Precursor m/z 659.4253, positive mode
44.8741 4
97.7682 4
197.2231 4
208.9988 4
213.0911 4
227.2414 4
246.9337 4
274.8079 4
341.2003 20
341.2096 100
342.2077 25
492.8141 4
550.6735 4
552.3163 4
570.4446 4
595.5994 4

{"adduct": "[2M+Na]+", "formula": "C16H26N6O", "smiles": "CCn1cc(C2OCCCC2CNCc2cnnn2CC)cn1", "instrument": "Bruker timsTOF Pro 2", "collision_energy": "60 eV", "ccs": "256.9"}
